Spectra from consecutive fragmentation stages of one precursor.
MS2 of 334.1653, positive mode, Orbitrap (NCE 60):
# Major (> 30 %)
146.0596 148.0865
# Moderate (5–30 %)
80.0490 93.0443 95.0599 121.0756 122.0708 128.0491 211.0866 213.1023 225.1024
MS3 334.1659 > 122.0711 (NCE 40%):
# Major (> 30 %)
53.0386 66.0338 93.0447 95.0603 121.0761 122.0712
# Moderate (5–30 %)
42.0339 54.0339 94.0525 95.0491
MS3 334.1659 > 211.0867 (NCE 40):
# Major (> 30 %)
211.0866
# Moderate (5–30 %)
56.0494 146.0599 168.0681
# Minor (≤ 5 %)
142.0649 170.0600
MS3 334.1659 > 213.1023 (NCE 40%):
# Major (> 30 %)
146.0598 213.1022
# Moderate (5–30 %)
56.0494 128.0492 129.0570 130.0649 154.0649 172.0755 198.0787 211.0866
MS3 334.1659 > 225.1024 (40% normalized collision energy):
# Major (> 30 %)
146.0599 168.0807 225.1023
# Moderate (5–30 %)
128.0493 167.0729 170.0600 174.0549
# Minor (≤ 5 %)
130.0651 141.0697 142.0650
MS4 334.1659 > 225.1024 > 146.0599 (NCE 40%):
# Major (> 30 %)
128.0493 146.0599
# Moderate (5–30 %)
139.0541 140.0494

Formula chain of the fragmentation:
C19H20N5O+ -(C13H12N2O)-> C6H8N3+
C19H20N5O+ -(C6H9N3)-> C13H11N2O+
C19H20N5O+ -(C6H7N3)-> C13H13N2O+
C19H20N5O+ -(C5H7N3)-> C14H13N2O+
PRECURSOR_TYPE:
[M+H]+
Determine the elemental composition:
C19H19N5O
Identify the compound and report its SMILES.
c1cccc2c(C(=O)N(C)C3CN(c4ccc(C)nn4)C3)nccc12
